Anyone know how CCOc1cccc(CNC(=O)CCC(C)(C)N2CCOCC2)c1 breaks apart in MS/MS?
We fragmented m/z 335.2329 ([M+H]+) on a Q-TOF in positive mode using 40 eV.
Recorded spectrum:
{248.1646=6 C15H22NO2+;135.0809=100 C9H11O+;107.0494=8 C7H7O+;91.0545=4 C7H7+;88.0760=4 C4H10NO+;79.0547=4 C6H7+}
Ion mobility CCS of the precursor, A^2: 182.8
